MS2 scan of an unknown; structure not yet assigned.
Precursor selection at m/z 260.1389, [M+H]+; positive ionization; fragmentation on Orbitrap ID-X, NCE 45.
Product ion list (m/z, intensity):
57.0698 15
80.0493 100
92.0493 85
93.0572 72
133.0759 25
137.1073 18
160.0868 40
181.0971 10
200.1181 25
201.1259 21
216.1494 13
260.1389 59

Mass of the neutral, [M+H]+ basis: 260.1389 - 1.0073 = 259.1316 Da
Got 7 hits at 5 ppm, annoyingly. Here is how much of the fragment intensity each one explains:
C9H18ClN7 +1.6 ppm, 68%
C14H17N3O2 -1.7 ppm, 100%
C6H19ClFN7O -2.9 ppm, 27%
C7H14FN9O +4.2 ppm, 95%
C7H17N9S -4.4 ppm, 64%
m/z 216.1494 is explained by C14H17N3O2 as C13H18N3+; no subformula of C7H14FN9O matches it.
Record: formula C14H17N3O2; mass accuracy -1.7 ppm; RDBE 8; chosen by fragment support.
Fragment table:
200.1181 C12H14N3+, loss of C2H4O2
160.0868 C9H10N3+, loss of C5H8O2
93.0572 C6H7N+, loss of C8H11N2O2
92.0493 C6H6N+, loss of C8H12N2O2
80.0493 C5H6N+, loss of C9H12N2O2
Candidate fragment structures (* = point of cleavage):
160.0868 *c1cc(*)n(Cc2cccnc2)n1
93.0572 *Cc1cccnc1
92.0493 *Cc1cccnc1
80.0493 *c1cccnc1
Structure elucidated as CC(C)(C)c1cc(C(=O)O)nn1Cc1cccnc1; its formula is C14H17N3O2.
